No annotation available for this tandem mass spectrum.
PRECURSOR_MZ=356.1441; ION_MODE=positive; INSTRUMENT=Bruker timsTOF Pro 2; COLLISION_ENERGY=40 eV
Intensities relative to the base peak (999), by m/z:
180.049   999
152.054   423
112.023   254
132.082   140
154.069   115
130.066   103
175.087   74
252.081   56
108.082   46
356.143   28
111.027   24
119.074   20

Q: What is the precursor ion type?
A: [M+H]+
Q: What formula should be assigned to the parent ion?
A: C19H22N3O2S+
Q: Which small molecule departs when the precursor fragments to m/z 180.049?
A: C10H12N2O
Q: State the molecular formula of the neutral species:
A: C19H21N3O2S
Q: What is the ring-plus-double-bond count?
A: 11
Q: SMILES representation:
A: C1(C(N)=O)Cc2ccccc2CN1C(=O)c1sc(CC2CC2)nc1C
